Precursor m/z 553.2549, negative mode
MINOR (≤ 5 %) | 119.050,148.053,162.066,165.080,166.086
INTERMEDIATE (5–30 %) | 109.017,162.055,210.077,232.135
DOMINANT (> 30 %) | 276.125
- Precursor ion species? [2M-H]-
- Composition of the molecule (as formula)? C15H19NO4
- Degree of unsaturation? 7
- Top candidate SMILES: CC(C)CC(C(=O)O)N1C(=O)C2C3C=CC(C3)C2C1=O
- MS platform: Bruker timsTOF Pro 2
- Collision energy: stepped 20/40/60 eV
- CCS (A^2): 228.5
